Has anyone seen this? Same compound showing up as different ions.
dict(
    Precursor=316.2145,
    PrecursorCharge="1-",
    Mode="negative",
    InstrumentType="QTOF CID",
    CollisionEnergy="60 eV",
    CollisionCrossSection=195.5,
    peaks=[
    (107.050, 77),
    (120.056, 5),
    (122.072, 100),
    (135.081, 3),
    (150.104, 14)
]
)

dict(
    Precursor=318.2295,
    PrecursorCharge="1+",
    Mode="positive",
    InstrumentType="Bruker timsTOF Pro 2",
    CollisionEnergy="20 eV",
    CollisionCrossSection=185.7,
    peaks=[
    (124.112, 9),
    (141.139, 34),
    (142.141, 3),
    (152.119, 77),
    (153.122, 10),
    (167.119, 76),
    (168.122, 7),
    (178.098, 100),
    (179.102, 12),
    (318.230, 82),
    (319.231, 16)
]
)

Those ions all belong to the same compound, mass 317.2218 from 316.2145 as [M-H]-; 317.2222 from 318.2295 as [M+H]+.
formula	C17H27N5O
fragments	from the [M-H]- precursor, 150.104 C8H12N3-; 122.072 C6H8N3-; 120.056 C6H6N3-
smiles	Cn1nc(C2CCC2)cc1NC(=O)NC1CCN(C2CC2)CC1
